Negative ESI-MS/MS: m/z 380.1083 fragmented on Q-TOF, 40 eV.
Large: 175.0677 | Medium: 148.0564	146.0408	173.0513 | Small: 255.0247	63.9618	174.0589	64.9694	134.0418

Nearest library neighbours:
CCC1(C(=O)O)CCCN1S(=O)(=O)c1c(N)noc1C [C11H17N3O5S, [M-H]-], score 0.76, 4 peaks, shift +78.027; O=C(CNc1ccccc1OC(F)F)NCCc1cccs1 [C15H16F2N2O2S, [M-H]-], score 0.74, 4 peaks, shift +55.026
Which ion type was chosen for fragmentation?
[M-H]-
Possible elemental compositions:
C17H20FN3O4S (-0.7 ppm), C13H24F4NO3PS (+1.3 ppm), C20H19N3O3S (+2.3 ppm); 128 CHNOPSFCl formulas within 10 ppm
Molecular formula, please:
C17H20FN3O4S
Molecular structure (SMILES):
O=C(O)C(Cc1c[nH]c2cc(F)ccc12)NS(=O)(=O)N1CC2CCC1C2
